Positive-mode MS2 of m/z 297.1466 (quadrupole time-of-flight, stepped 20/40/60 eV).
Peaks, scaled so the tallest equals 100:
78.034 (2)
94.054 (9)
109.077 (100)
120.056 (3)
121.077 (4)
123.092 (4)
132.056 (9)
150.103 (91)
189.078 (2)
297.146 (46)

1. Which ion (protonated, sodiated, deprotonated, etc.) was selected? [M+H]+
2. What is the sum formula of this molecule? C15H16N6O
3. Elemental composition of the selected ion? C15H17N6O+
4. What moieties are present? tertiary amine; pyridine; imidazole
5. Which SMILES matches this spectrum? Cn1cnc2c1CCN(Cc1nc(-c3cccnc3)no1)C2
